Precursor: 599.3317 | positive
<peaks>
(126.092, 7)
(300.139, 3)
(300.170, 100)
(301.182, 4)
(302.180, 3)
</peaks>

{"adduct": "[2M+H]+", "formula": "C17H21N3O2", "rdbe": "9", "smiles": "n1oc(C(=O)N2CCC(C)CC2)nc1-c1ccc(CC)cc1", "name": "1-[3-(4-ethylphenyl)-1,2,4-oxadiazole-5-carbonyl]-4-methylpiperidine", "instrument": "Bruker timsTOF Pro 2", "collision_energy": "20 eV"}
